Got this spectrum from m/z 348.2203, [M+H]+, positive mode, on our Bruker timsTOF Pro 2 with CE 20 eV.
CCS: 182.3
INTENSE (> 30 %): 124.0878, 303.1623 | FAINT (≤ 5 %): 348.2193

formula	C18H26FN5O
smiles	CN(C)C(CNC(=O)NCCCc1cccc(F)c1)c1cnn(C)c1
